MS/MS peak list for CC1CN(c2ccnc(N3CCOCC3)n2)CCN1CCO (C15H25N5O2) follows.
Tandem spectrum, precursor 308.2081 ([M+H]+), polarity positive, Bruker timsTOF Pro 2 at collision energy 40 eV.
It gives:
70.0652, 6; 84.0809, 6; 88.0756, 17; 102.0915, 14; 136.0870, 6; 163.0981, 18; 177.1139, 19; 203.1291, 7; 207.1247, 100; 221.1403, 54; 247.1561, 48; 308.2090, 32
